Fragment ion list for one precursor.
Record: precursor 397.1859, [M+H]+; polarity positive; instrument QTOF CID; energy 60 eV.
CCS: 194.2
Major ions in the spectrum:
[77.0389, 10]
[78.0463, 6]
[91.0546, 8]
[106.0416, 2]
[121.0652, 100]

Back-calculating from [M+H]+, 397.1859 - 1.0073 yields a neutral mass of 396.1786 Da.
102 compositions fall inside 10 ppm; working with C19H23F3N4O2 (+3.3 ppm; RDBE 9).
With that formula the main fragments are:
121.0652 C8H9O+, loss of C11H15F3N4O; methoxybenzyl
91.0546 C7H7+, loss of C12H17F3N4O2; benzyl/tropylium
77.0389 C6H5+, loss of C13H19F3N4O2; phenyl
Structure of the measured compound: N-{1-[(4-methoxyphenyl)methyl]-1H-pyrazol-3-yl}-2,2-dimethyl-3-(trifluoromethyl)pyrrolidine-1-carboxamide, C19H23F3N4O2, COc1ccc(Cn2ccc(NC(=O)N3CCC(C(F)(F)F)C3(C)C)n2)cc1.
This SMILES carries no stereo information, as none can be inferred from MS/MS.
